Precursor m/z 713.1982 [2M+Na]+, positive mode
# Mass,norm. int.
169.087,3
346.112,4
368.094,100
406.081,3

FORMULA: C18H19NO4S
PRECURSOR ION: C36H38N2NaO8S2+
SMILES: Cc1cccc2c1CCCN2S(=O)(=O)c1ccc(CC(=O)O)cc1
INSTRUMENT: Bruker timsTOF Pro 2
COLLISION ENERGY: 40 eV
CCS: 258.8
